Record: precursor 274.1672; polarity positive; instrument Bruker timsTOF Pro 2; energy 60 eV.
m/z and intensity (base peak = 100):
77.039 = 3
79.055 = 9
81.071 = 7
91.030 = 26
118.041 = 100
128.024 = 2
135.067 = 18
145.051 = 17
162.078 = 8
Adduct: [M+H]+
Formula: C14H19N5O
Smiles: c1(N)ccc2c(NC3CCC(OC)CC3)ncnc2n1
